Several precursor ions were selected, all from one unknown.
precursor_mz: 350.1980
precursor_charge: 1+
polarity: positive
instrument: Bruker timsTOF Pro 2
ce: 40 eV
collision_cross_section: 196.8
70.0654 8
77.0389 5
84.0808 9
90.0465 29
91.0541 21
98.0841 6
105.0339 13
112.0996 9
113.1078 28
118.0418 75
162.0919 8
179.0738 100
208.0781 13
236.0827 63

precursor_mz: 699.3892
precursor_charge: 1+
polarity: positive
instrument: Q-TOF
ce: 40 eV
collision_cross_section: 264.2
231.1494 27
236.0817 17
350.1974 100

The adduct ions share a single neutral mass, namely 349.1907 from 350.1980 as [M+H]+, 349.1910 from 699.3892 as [2M+H]+.
Neutral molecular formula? C20H23N5O. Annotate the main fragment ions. from the [M+H]+ precursor, 236.0827 C14H10N3O+; 118.0418 C6H4N3+; 113.1078 C6H13N2+; 91.0541 C7H7+; 90.0465 C7H6+. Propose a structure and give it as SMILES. c1cc(Cn2nnc3ccccc32)ccc1C(=O)N1CCN(C)CC1C.
